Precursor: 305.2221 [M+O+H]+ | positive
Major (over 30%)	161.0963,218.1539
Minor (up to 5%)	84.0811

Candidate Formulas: C18H28N2O (-0.9 ppm), C15H29FN2O2 (-4.8 ppm), C17H33ClO (-7.2 ppm); 5 CHNOPSFCl formulas within 10 ppm
Formula: C18H28N2O
Precursor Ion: C18H29N2O2+
Smiles: CC(C)(C)c1ccc(C(=O)NCCCN2CCCC2)cc1
Instrument: Bruker timsTOF Pro 2
Collision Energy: 40 eV
Ccs: 184.5
